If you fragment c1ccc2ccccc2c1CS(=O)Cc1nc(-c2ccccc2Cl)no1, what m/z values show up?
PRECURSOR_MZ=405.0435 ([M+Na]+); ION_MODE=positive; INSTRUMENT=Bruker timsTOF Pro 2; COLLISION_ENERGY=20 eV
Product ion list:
peak(212.027, 35)
peak(216.007, 9)
peak(262.965, 9)
peak(263.973, 100)
peak(405.043, 96)
Collision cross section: 176.6
